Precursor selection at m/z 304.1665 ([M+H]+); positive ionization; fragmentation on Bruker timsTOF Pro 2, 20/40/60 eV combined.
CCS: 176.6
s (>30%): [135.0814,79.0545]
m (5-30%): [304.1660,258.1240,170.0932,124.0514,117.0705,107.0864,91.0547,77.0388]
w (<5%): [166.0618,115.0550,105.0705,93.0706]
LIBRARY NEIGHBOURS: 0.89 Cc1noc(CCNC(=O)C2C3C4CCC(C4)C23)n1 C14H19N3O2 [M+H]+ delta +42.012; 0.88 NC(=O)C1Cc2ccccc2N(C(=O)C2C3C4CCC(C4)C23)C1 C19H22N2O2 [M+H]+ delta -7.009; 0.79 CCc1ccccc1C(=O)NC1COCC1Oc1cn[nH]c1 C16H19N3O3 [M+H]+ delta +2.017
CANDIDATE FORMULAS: C13H22FN3O4 (-0.7 ppm), C8H23ClFN7O2 (+2.1 ppm), C16H21N3O3 (+3.1 ppm); 21 CHNOPSFCl formulas within 10 ppm
FORMULA: C16H21N3O3
SMILES: CCOC(=O)c1cn(C)nc1NC(=O)C1C2C3CCC(C3)C12
NAME: ethyl 1-methyl-3-{tricyclo[3.2.1.0,2,4]octane-3-amido}-1H-pyrazole-4-carboxylate
